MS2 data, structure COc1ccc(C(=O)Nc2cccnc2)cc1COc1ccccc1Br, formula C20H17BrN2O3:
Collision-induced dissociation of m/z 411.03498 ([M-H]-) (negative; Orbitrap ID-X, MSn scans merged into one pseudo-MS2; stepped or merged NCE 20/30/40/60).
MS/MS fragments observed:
41.99838 52 CNO-
78.91847 130 Br-
91.05537 48 C7H7-
119.02511 139 C6H3N2O-
119.05031 490 C8H7O-
121.02942 40
170.94470 50 C6H4BrO-
211.08742 705 C13H11N2O-
225.06650 98 C13H9N2O2-
239.08235 999 C14H11N2O2-
411.03487 181 C20H16BrN2O3-
